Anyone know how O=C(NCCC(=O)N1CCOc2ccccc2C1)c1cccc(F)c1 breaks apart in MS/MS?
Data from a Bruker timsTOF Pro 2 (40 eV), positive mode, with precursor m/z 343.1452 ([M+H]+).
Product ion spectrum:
123.0250	100
98.0608	23
150.0923	11
152.0515	9
95.0299	8
133.0658	8
140.0514	6
204.1021	4
194.0620	3
105.0704	3
Ion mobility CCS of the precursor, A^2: 182.2
